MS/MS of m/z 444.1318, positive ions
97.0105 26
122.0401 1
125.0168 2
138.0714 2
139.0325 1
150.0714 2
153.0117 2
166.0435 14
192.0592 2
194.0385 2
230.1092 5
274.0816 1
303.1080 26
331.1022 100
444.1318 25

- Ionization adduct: [M+H]+
- Which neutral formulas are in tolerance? C21H22FN5OS2 (-1.0 ppm), C13H24ClF2N9S2 (-1.7 ppm), C15H24ClF6N3OS (+2.8 ppm), C22H25Cl2F2NO2 (+3.3 ppm), C15H21N7O7S (+5.0 ppm); 125 CHNOPSFCl formulas within 5 ppm
- Write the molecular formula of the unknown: C21H22FN5OS2
- SMILES: O=C(CSc1cc(N2CCN(c3ccccc3F)CC2)ncn1)NCc1cccs1
- Which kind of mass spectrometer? Orbitrap ID-X
- Collision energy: NCE 20/30/60 merged
